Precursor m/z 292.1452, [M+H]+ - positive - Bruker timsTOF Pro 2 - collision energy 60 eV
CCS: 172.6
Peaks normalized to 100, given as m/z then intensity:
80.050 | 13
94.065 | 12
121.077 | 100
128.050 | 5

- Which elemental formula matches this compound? C18H17N3O
- Elucidated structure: CC(c1ccncc1)N(C)C(=O)c1nccc2ccccc12
